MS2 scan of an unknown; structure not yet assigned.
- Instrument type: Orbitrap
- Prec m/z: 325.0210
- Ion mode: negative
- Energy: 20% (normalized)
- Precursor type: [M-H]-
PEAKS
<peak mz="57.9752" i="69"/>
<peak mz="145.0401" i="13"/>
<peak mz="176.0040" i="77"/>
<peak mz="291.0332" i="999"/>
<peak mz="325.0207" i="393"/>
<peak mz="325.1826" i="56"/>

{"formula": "C15H10N4OS2", "smiles": "O=c1nc(SCc2cccc3nsnc23)[nH]c2ccccc12"}
